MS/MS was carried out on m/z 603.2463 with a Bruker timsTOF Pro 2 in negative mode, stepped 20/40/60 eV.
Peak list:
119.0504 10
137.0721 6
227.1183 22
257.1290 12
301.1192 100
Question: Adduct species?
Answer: [2M-H]-
Question: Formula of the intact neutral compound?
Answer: C16H18N2O4
Question: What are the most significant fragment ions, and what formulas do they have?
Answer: 301.1192 C16H17N2O4-; 257.1290 C15H17N2O2-; 227.1183 C14H15N2O-
Question: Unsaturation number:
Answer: 9
Question: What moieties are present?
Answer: carboxylic acid; amide; methoxy; nitrile; benzene ring
Question: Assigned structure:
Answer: OC(=O)c1cc(CNC(=O)C2(C#N)CCCC2)ccc1OC
